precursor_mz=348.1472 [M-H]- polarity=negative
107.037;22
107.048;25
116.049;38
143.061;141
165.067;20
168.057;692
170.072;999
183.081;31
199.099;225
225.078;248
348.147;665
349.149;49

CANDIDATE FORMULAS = C13H24ClF4N3O (+0.2 ppm), C19H19N5O2 (+1.7 ppm), C15H24FNO7 (+2.3 ppm), C17H24N3O3P (-3.0 ppm), C11H20FN7O5 (+10.0 ppm); 55 CHNOPSFCl formulas within 10 ppm
FORMULA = C19H19N5O2
RDBE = 13
SMILES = c12nc[nH]c1C(c1cccnc1)N(C(=O)Cc1ncccc1OC)CC2
NAME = 2-(3-methoxypyridin-2-yl)-1-[4-(pyridin-3-yl)-3H,4H,5H,6H,7H-imidazo[4,5-c]pyridin-5-yl]ethan-1-one
INSTRUMENT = Bruker timsTOF Pro 2
COLLISION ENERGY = 20/40/60 eV combined
CCS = 187.4
